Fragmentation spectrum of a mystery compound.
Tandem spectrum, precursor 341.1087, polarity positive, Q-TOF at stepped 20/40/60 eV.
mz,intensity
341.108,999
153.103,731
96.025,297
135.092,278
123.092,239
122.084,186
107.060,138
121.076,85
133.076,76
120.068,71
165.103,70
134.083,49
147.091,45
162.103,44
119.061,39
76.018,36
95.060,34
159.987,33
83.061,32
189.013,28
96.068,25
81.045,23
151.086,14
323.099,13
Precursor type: [M+H]+. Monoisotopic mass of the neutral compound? 340.1005. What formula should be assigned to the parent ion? C14H18FN4O3S+. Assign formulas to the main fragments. 153.103 C8H13N2O+; 135.092 C8H11N2+; 123.092 C7H11N2+; 122.084 C7H10N2+; 96.025 C5H3FN+. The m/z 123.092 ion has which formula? C7H11N2+. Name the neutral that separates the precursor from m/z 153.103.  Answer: C6H5FN2O2S. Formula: C14H17FN4O3S. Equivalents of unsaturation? 8. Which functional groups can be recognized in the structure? sulfonamide, pyridine, imidazole, aryl fluoride. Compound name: 5-fluoro-N-{[(2R,3S)-2-(1-methyl-1H-imidazol-2-yl)oxolan-3-yl]methyl}pyridine-3-sulfonamide. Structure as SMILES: Cn1ccnc1C1OCCC1CNS(=O)(=O)c1cncc(F)c1.
